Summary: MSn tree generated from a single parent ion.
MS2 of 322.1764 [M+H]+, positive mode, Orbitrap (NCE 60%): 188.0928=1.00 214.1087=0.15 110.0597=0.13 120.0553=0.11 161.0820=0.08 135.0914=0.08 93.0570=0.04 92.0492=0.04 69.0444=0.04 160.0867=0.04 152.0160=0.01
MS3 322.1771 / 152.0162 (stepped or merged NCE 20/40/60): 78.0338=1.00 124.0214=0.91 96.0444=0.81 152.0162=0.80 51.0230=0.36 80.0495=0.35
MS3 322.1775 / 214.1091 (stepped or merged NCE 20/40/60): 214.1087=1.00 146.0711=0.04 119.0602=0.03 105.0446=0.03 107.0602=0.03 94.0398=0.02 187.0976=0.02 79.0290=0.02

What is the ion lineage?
C17H20N7+, minus C6H8N2 gives C11H12N5+
Which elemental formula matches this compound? C17H19N7. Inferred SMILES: c1ccc(CN2CCN(c3ccc(-n4cccn4)nn3)CC2)nc1. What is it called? 3-(1H-pyrazol-1-yl)-6-{4-[(pyridin-2-yl)methyl]piperazin-1-yl}pyridazine.
